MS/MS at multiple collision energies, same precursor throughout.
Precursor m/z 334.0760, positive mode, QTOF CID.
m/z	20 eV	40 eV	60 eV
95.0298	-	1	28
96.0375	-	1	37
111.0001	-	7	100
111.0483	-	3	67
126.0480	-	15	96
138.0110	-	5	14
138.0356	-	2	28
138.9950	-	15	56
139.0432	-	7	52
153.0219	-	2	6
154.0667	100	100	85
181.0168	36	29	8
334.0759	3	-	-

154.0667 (C8H9FNO+) dominates at low energy and 111.0001 (C6H4Cl+) at high energy.
{"adduct": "[M+H]+", "formula": "C16H13ClFN3O2", "name": "N-{[5-(4-chlorophenyl)-1,3,4-oxadiazol-2-yl]methyl}-3-fluoro-5-methoxyaniline", "smiles": "COc1cc(F)cc(NCc2nnc(-c3ccc(Cl)cc3)o2)c1"}
